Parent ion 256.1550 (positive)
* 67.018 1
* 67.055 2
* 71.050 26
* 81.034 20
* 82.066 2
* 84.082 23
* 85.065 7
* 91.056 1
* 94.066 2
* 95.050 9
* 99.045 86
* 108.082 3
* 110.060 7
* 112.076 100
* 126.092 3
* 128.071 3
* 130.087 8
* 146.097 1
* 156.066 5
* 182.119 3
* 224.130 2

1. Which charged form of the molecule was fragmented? [M+H]+
2. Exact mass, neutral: 255.1471
3. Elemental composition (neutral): C13H21NO4
4. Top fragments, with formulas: 112.076 C6H10NO+, 99.045 C5H7O2+, 71.050 C4H7O+
5. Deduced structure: COC1(CC(=O)N(C)C2CC(C(=O)O)C2)CCC1
6. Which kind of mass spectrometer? Bruker timsTOF Pro 2
7. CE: 40 eV
8. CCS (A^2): 160.8
